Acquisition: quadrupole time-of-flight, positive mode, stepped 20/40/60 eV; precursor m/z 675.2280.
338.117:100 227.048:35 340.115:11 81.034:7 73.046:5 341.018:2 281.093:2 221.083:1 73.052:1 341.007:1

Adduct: [2M+H]+. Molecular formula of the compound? C15H19N3O4S. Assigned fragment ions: 338.117 C15H20N3O4S+; 227.048 C9H11N2O3S+; 81.034 C5H5O+. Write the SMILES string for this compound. Cc1c(C(=O)N(C)Cc2ccoc2)cnn1C1CCS(=O)(=O)C1.
